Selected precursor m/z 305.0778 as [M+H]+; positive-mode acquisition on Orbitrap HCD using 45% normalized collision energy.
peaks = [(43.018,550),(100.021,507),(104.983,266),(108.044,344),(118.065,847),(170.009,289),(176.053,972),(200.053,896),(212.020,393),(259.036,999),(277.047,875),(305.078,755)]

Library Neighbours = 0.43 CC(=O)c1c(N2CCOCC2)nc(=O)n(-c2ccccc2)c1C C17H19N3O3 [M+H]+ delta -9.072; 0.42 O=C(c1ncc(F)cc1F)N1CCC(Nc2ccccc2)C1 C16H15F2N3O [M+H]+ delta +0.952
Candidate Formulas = C15H16N2OS2 (+0.4 ppm), C13H18FO3PS (+2.3 ppm), C10H16F4N2S2 (+4.7 ppm); 31 CHNOPSFCl formulas within 5 ppm
Formula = C15H16N2OS2
Precursor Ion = C15H17N2OS2+
Fragments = 277.047 C13H13N2OS2+; 259.036 C13H11N2S2+; 212.020 C9H10NOS2+; 170.009 C7H8NS2+; 43.018 C2H3O+
Rdbe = 9
Smiles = CCSc1nc(=S)n(-c2ccccc2)c(C)c1C(C)=O
